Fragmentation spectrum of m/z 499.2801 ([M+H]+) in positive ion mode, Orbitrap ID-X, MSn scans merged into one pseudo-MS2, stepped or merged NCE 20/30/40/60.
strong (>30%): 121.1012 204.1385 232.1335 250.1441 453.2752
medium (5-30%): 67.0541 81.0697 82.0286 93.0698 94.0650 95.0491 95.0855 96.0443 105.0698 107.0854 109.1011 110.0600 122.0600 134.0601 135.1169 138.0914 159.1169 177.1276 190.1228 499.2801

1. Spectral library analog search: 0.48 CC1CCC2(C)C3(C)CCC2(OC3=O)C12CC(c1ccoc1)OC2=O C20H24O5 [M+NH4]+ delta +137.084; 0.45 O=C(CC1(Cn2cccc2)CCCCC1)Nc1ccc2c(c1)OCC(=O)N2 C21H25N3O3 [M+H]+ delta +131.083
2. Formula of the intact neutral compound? C28H38N2O6
3. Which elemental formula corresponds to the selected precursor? C28H39N2O6+
4. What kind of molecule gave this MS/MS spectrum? Phenylpropanoids and polyketides > Macrolides and analogues
5. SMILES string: CC1=CC(C)CC(C)C(Cc2cnco2)OC(=O)C(C)=CC(C)CC(C)C(Cc2cnco2)OC1=O
6. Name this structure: FW-04-806
7. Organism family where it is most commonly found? Streptomycetaceae
